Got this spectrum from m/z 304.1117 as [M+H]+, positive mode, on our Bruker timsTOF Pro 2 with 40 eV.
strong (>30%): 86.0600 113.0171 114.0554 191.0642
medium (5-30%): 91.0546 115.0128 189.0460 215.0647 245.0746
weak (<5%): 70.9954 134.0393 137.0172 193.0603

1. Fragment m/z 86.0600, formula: C4H8NO+
2. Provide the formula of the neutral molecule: C15H17N3O2S
3. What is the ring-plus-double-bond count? 9
4. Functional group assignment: amide, benzene ring, thiazole
5. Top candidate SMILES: CN(CC(=O)Nc1nc(Cc2ccccc2)cs1)C(C)=O
